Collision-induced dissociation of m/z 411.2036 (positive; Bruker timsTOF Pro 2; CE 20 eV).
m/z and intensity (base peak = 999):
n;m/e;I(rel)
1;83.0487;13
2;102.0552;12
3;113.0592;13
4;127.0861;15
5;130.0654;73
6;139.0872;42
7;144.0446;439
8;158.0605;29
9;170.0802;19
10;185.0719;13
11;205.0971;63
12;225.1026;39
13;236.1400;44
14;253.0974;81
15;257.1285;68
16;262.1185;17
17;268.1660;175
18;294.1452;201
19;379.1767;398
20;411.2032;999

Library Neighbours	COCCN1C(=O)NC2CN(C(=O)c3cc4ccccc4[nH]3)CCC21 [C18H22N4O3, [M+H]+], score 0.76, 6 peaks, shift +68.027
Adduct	[M+H]+
Candidate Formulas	C22H26N4O4 (+2.2 ppm), C22H26F4N2O (-4.4 ppm), C15H28F6N4S (+5.9 ppm), C13H29F3N4O7 (-6.1 ppm); 106 CHNOPSFCl formulas within 10 ppm
Formula	C22H26N4O4
Smiles	COC1(c2nc(C3CCOCC3)no2)CCN(C(=O)c2cc3ccccc3[nH]2)CC1
